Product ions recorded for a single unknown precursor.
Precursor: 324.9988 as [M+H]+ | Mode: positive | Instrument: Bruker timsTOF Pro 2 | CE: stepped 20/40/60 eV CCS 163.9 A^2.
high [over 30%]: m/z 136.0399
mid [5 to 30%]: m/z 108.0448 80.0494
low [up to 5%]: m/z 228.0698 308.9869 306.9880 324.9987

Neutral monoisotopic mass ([M+H]+): 324.9988 - 1.0073 = 323.9915 Da
The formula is C13H10BrFN2O2 (+1.7 ppm, RDBE 9).
Fragment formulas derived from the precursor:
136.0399 C7H6NO2+, loss of C6H5BrFN
108.0448 C6H6NO+, loss of C7H5BrFNO
80.0494 C5H6N+, loss of C8H5BrFNO2
Substructure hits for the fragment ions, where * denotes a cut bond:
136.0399 *C(=O)c1ccc(C)[nH]c1=O
108.0448 *c1ccc(C)[nH]c1=O
The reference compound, Cc1ccc(C(=O)Nc2ccc(F)c(Br)c2)c(=O)[nH]1, has the formula C13H10BrFN2O2.
